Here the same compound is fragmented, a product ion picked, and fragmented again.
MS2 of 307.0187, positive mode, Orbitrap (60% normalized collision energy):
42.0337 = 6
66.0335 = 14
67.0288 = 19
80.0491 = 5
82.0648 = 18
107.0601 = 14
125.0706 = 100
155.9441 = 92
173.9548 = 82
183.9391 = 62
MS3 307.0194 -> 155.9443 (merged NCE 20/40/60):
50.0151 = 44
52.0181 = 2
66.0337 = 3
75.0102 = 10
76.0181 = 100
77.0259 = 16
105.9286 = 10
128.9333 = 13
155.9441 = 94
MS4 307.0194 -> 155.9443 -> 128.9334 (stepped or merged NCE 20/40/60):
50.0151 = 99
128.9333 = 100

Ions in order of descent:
C12H12BrN4O+ -(C7H9N3O)-> C5H3BrN+ -(CHN)-> C4H2Br+
{"adduct": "[M+H]+", "formula": "C12H11BrN4O", "smiles": "Brc1cncc(C(=O)Nc2nc(C)cc(C)n2)c1"}
